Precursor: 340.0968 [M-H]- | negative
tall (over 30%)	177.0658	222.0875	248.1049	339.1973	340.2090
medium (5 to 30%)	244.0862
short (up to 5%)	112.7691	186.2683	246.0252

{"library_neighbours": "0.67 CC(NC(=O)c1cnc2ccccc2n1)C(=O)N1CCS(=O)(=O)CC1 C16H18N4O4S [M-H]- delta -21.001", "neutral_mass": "341.1045", "formula": "C14H19N3O5S", "smiles": "COc1ccc(C(=O)NC(C)C(=O)N2CCS(=O)(=O)CC2)cn1", "instrument": "Bruker timsTOF Pro 2", "collision_energy": "40 eV", "ccs": "197.2"}
